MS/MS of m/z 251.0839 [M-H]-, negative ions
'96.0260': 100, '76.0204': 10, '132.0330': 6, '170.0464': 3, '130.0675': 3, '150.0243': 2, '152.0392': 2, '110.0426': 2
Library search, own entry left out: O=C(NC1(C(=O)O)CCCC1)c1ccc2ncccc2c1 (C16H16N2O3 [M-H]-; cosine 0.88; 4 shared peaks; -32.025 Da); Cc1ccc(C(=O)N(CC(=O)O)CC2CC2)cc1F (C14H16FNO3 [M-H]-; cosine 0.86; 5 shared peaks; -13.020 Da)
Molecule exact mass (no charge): 252.0910
What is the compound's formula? C12H13FN2O3
DBE: 7
Best-matching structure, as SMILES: c1c(F)cncc1C(=O)N(CC(=O)O)CC1CC1
MS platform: Bruker timsTOF Pro 2
Energy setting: 40 eV
Collision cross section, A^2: 156.4
